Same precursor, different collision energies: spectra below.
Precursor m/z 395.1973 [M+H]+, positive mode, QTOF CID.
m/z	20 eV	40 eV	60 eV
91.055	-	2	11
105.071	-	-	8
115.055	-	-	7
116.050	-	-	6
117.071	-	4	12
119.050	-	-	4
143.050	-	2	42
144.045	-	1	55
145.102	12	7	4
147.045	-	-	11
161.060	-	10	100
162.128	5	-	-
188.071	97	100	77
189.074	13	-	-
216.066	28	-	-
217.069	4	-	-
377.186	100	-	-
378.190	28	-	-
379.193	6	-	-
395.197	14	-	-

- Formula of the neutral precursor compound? C23H26N2O4
- Which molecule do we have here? N-(4-hydroxy-2-phenylpentyl)-2-(5-methyl-1,3-dioxo-2,3-dihydro-1H-isoindol-2-yl)propanamide
- Top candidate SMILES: Cc1ccc2c(c1)C(=O)N(C(C)C(=O)NCC(CC(C)O)c1ccccc1)C2=O
